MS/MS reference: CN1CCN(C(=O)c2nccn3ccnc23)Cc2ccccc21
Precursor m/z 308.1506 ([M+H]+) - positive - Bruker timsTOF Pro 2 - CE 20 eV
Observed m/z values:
{[120.057,2] (C6H6N3+), [134.097,57] (C9H12N+), [146.097,6] (C10H12N+), [161.108,5] (C10H13N2+), [163.062,5] (C7H7N4O+), [175.062,8] (C8H7N4O+), [189.078,57] (C9H9N4O+), [290.141,37] (C17H16N5+), [308.151,100] (C17H18N5O+)}
